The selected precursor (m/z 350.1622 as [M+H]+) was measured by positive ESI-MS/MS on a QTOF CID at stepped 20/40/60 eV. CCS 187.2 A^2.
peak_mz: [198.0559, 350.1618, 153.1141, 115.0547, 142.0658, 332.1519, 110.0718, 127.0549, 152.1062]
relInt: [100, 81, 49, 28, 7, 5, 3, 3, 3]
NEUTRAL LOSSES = H2O (water) to 332.1519
FORMULA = C19H19N5O2
SMILES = c1(-c2ccc(C(=O)N3CCn4c(CC)nnc4C3)c(=O)[nH]2)ccccc1
